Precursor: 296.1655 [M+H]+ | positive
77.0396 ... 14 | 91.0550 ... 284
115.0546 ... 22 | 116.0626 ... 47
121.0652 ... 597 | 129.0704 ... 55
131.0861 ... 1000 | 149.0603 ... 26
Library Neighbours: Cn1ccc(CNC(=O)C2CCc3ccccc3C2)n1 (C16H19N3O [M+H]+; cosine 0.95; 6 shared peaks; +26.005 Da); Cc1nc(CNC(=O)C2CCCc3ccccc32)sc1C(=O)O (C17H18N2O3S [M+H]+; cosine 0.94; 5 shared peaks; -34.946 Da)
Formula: C19H21NO2
Fragments: 131.0861 C10H11+, 129.0704 C10H9+, 121.0652 C8H9O+, 116.0626 C9H8+, 91.0550 C7H7+
Groups: amide; methoxy; benzene ring
Smiles: c1ccc(OC)cc1CC(=O)NC1CCCc2ccccc21
Instrument: Bruker timsTOF Pro 2
Collision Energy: 40 eV
